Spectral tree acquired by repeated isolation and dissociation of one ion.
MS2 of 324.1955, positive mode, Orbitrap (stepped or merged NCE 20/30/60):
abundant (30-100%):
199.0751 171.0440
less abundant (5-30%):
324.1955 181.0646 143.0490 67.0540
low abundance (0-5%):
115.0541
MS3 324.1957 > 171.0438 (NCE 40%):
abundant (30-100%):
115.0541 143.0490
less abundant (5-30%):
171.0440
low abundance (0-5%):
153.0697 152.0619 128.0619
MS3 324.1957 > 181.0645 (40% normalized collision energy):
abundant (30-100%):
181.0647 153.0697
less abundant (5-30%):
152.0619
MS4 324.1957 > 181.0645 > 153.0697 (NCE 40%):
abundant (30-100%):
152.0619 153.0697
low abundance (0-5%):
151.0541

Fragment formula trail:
C21H26NO2+ -(C10H19N)-> C11H7O2+
C21H26NO2+ -(C8H17NO)-> C13H9O+ -(CO)-> C12H9+
1. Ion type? [M+H]+
2. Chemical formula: C21H25NO2
3. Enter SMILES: CCOc1ccc2ccccc2c1C(=O)NCCC1=CCCCC1
